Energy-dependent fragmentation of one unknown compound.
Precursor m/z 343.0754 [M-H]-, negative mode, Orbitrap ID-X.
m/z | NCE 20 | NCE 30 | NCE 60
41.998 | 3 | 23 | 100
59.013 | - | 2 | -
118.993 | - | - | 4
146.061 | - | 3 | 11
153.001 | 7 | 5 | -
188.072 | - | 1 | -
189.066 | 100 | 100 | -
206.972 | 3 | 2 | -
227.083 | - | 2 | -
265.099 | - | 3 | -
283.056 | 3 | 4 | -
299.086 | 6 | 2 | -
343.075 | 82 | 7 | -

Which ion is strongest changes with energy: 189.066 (C10H9N2O2-) at the low end, 41.998 (CNO-) at the high end.
- what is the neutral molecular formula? C17H16N2O4S
- Enter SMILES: N(C(=O)c1ccc2c(c1)CCC(=O)N2)C(CC(=O)O)c1cccs1
